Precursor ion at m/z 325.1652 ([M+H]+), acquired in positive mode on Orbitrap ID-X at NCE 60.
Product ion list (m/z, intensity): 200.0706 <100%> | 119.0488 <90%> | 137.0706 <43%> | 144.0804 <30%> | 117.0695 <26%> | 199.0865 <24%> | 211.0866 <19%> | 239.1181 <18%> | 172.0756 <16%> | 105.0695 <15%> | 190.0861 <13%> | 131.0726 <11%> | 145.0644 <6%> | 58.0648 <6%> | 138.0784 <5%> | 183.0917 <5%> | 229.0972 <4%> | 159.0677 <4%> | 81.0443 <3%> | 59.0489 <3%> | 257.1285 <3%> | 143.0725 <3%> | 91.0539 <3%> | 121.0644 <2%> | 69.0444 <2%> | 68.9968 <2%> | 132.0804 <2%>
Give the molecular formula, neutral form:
C18H20N4O2
Structure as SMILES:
c1cc(-c2cc(CC(=O)NCCCn3ccnc3)no2)ccc1C
